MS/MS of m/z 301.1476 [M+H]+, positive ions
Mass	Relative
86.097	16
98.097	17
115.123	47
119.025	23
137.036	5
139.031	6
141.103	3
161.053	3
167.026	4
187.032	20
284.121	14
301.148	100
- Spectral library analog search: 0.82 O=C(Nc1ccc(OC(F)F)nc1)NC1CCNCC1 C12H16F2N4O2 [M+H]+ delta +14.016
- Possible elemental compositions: C13H18F2N4O2 (+1.8 ppm), C18H21ClN2 (+3.3 ppm), C10H25ClN4O2S (+5.5 ppm), C12H22F2O6 (+6.3 ppm); 28 CHNOPSFCl formulas within 10 ppm
- What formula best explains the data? C13H18F2N4O2
- SMILES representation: C(=O)(Nc1ccc(OC(F)F)nc1)NC1CCNC1(C)C
- Instrument: Bruker timsTOF Pro 2
- CE: stepped 20/40/60 eV
- Collision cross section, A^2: 173.4
